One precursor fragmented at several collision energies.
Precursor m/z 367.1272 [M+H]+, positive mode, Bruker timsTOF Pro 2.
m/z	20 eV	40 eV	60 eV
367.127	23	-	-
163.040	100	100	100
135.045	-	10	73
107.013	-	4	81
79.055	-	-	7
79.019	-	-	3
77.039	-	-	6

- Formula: C18H17F3N2O3
- Compound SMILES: CN(C)c1ccc(C(F)(F)F)cc1NC(=O)c1ccc2c(c1)OCCO2
